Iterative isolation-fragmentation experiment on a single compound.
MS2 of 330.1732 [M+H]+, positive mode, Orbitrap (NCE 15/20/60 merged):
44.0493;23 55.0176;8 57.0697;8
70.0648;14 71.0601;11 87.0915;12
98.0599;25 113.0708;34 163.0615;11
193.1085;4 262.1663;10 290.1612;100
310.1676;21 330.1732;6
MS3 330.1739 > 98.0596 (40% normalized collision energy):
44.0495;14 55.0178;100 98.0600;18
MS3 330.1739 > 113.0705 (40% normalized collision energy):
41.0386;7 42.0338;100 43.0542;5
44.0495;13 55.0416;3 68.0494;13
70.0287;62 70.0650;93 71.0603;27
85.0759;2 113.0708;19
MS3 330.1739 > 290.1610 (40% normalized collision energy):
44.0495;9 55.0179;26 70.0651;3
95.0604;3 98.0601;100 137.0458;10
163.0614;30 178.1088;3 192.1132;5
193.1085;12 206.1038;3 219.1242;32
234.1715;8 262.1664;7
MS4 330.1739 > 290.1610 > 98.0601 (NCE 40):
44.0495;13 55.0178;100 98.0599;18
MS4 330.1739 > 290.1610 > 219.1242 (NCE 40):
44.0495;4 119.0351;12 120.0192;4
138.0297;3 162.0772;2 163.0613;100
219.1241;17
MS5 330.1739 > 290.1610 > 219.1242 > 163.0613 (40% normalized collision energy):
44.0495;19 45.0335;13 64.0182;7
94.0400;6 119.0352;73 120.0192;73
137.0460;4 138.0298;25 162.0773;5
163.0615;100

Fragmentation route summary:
C14H22F2N5O2+ -(C9H14F2N4O)-> C5H8NO+
C14H22F2N5O2+ -(C9H13F2N3O)-> C5H9N2O+
C14H22F2N5O2+ -(F2H2)-> C14H20N5O2+ -(C9H12N4O)-> C5H8NO+
C14H22F2N5O2+ -(F2H2)-> C14H20N5O2+ -(C3H5NO)-> C11H15N4O+ -(C4H8)-> C7H7N4O+
1. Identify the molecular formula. C14H21F2N5O2
2. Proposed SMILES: CC1C(=O)NCCN1C(=O)Nc1cnn(CC(C)C)c1C(F)F
